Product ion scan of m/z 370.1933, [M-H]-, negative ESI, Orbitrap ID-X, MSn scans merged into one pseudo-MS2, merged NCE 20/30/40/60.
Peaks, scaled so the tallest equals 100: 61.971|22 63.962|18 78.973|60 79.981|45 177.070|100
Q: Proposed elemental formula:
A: C16H29N5O3S
Q: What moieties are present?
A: sulfonamide; urea; piperidine; pyrazole
Q: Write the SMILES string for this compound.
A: CCc1nn(C)c(CC)c1CNC(=O)N1CCC(CS(N)(=O)=O)CC1
